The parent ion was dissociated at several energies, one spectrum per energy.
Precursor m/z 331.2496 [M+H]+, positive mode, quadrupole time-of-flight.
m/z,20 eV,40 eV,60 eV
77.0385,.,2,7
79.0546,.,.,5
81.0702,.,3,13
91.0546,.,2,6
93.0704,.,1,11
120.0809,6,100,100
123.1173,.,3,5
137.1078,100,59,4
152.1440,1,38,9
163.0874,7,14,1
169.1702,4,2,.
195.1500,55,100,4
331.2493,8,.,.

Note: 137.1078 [C8H13N2+] is the top peak at low CE, replaced by 120.0809 [C8H10N+] once the energy is high.
fragments	195.1500 C11H19N2O+, 163.0874 C9H11N2O+, 152.1440 C10H18N+, 137.1078 C8H13N2+, 120.0809 C8H10N+, 93.0704 C7H9+, 81.0702 C6H9+
formula	C19H30N4O
smiles	Cc1ccc(CNC(=O)NC2CCCCC23CCNCC3)nc1C
name	1-{3-azaspiro[5.5]undecan-7-yl}-3-[(5,6-dimethylpyridin-2-yl)methyl]urea
